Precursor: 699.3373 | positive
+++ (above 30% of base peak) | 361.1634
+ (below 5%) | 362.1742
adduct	[2M+Na]+
formula	C19H22N4O2
instrument	Bruker timsTOF Pro 2
collision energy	40 eV
ccs	264.5
